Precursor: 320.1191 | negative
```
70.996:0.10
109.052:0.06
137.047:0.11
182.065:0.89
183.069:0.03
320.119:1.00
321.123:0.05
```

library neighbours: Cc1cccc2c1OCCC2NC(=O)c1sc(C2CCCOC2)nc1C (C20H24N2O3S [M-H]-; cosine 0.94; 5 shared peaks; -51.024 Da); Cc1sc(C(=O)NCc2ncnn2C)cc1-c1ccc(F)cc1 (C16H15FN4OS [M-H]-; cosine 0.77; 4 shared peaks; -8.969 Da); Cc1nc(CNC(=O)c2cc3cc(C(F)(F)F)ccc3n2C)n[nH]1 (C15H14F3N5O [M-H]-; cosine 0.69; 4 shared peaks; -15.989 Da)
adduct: [M-H]-
formula: C14H19N5O2S
fragments: 182.065 C9H12NOS-; 137.047 C5H5N4O-; 109.052 C4H5N4-
smiles: Cc1nc(C2CCCOC2)sc1C(=O)NCc1nncn1C
instrument: Bruker timsTOF Pro 2
collision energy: 20 eV
ccs: 183.8
